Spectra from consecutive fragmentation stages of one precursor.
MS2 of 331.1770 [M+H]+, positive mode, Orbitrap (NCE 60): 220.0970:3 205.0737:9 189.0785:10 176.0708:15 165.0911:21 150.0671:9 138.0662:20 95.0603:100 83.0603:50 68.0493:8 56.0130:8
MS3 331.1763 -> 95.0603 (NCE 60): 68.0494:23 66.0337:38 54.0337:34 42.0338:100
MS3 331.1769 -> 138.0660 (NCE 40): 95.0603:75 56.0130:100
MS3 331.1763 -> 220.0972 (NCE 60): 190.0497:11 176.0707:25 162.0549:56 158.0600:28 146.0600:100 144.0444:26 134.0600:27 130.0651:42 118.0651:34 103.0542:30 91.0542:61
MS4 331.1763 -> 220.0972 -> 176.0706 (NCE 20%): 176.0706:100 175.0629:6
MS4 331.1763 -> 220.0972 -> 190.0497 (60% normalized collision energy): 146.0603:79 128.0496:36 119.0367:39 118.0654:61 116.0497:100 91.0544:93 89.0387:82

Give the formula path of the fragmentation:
C17H23N4O3+ -(C12H16N2O3)-> C5H7N2+
C17H23N4O3+ -(C11H15NO2)-> C6H8N3O+
C17H23N4O3+ -(C5H9N3)-> C12H14NO3+ -(C2H4O)-> C10H10NO2+
C17H23N4O3+ -(C5H9N3)-> C12H14NO3+ -(C2H6)-> C10H8NO3+
formula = C17H22N4O3
smiles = COc1cc2c(cc1OC)CN(C(=O)NCc1cn[nH]c1C)CC2
